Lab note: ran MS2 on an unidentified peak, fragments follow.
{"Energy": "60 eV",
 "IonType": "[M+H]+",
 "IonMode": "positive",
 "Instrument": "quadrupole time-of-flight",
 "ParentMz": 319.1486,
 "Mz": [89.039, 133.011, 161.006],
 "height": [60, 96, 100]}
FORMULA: C17H22N2O2S
SMILES: CC1CN(C(=O)c2csc3ccccc23)CC(C)N1CCO
